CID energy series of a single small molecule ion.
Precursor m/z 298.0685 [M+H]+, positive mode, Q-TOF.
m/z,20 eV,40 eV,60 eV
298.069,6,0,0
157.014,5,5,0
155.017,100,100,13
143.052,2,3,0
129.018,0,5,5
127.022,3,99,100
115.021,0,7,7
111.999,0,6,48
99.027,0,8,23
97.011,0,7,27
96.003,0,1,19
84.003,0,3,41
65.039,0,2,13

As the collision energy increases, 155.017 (C7H7O2S+) gives way to 127.022 (C6H7OS+) as the dominant ion.
Fragments: 155.017 C7H7O2S+; 127.022 C6H7OS+; 99.027 C5H7S+; 97.011 C5H5S+; 96.003 C5H4S+; 84.003 C4H4S+
Formula: C12H15N3O2S2
Smiles: CCn1c(C)nnc1SCc1ccc(C(=O)OC)s1
